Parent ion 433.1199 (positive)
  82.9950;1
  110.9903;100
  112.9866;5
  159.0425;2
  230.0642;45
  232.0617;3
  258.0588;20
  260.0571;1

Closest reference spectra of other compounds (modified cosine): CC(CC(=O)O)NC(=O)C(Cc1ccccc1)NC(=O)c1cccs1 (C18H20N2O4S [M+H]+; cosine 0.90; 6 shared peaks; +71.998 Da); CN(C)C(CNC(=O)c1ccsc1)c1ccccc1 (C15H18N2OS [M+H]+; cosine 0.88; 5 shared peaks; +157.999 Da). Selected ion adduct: [M+H]+. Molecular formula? C22H19F3N2O2S. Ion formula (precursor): C22H20F3N2O2S+. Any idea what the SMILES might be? O=C(NC(Cc1ccccc1)C(=O)NCc1cccc(C(F)(F)F)c1)c1cccs1. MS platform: Bruker timsTOF Pro 2. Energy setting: 20/40/60 eV combined. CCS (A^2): 198.9.
